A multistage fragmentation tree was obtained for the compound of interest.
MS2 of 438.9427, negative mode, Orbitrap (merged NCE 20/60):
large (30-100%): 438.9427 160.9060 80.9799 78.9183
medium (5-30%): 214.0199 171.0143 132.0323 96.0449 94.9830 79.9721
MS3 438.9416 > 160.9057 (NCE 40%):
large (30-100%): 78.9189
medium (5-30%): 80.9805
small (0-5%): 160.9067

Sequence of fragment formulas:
C16H12BrN2O4S2- -(C12H10N2O4S)-> C4H2BrS-
Determine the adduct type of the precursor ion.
[M-H]-
From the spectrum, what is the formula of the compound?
C16H13BrN2O4S2
Elucidated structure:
O=C(NCc1ccco1)c1ccccc1NS(=O)(=O)c1ccc(Br)s1
